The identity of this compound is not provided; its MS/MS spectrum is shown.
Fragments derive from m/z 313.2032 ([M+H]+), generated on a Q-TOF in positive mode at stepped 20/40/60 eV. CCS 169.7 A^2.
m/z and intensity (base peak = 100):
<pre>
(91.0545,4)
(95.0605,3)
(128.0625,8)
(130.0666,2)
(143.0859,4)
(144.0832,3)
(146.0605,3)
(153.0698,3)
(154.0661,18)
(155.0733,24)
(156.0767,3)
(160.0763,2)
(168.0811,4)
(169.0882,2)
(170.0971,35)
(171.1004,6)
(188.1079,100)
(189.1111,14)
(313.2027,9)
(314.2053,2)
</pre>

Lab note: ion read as [M+H]+, so M = 313.2032 - 1.0073 = 312.1959 Da.
Formula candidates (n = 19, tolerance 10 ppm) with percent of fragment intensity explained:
C10H26ClFN8 +2.0 ppm, 45%
C18H24N4O +2.9 ppm, 87%
C8H22F2N10O +4.2 ppm, 64%
C10H28N6O3S +5.0 ppm, 42%
C11H21FN10 +7.9 ppm, 36%
best_formula=C18H24N4O ppm_error=+2.9 rdbe=9
Fragment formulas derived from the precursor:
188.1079 C12H14NO+, loss of C6H11N3
170.0971 C12H12N+, loss of C6H13N3O
168.0811 C12H10N+, loss of C6H15N3O
155.0733 C11H9N+, loss of C7H16N3O
154.0661 C11H8N+, loss of C7H17N3O
143.0859 C11H11+, loss of C7H14N4O
128.0625 C10H8+, loss of C8H17N4O
91.0545 C7H7+, loss of C11H18N4O
Parts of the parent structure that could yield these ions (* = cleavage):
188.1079 *C(=O)c1cc(C)ccc1N1CCCC1
91.0545 *c1ccc(C)cc1*
Spectrum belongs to N,5-dimethyl-N-[(1-methyl-1H-imidazol-2-yl)methyl]-2-(pyrrolidin-1-yl)benzamide (C18H24N4O); structure given as Cc1ccc(N2CCCC2)c(C(=O)N(C)Cc2nccn2C)c1.
